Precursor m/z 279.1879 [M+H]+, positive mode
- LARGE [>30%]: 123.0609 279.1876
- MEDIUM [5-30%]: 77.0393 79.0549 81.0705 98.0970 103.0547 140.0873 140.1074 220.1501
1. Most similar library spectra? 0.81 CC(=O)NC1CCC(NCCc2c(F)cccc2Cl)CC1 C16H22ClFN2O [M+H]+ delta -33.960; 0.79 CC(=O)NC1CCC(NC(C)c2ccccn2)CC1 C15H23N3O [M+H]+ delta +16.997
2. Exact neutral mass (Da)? 278.1794
3. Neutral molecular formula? C16H23FN2O
4. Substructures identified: amide; secondary amine; benzene ring; aryl fluoride
5. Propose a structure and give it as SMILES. CC(=O)NC1CCC(NCCc2ccc(F)cc2)CC1
6. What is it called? N-(4-{[2-(4-fluorophenyl)ethyl]amino}cyclohexyl)acetamide
7. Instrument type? Bruker timsTOF Pro 2
8. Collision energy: stepped 20/40/60 eV
